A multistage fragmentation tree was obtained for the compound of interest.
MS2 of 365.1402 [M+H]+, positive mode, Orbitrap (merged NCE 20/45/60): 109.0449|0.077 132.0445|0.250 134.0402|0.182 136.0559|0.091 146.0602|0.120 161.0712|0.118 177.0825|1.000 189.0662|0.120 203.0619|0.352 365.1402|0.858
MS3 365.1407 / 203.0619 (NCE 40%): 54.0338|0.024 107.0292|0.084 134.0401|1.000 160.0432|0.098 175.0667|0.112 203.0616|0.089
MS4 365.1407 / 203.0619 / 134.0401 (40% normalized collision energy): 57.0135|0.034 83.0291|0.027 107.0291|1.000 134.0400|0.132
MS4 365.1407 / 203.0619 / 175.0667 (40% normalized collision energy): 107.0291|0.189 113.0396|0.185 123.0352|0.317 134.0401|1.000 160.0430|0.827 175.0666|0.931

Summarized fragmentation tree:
C20H18FN4O2+, minus C9H10N2O gives C11H8FN2O+, minus CO gives C10H8FN2+
{"formula": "C20H17FN4O2", "smiles": "Cn1nc(-c2ccc(F)cc2)cc1C(=O)Nc1ccc2c(c1)C(=O)NCC2"}
